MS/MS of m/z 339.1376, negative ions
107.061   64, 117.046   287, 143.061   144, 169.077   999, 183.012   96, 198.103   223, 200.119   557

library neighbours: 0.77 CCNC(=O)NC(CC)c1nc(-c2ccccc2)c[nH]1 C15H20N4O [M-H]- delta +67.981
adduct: [M-H]-
candidate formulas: C19H21ClN4 (-1.8 ppm), C14H18F2N6O2 (-3.1 ppm), C24H20O2 (-4.3 ppm); 31 CHNOPSFCl formulas within 5 ppm
formula: C19H21ClN4
smiles: Clc1cccc(CN=C2Nc3ccccc3NC23CCNCC3)c1
name: Liproxstatin-1
instrument: Orbitrap ID-X
collision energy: NCE 60%
